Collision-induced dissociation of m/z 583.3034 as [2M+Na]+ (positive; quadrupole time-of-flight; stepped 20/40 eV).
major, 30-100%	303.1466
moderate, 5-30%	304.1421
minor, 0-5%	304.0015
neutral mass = 280.1576
formula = C18H20N2O
rdbe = 10
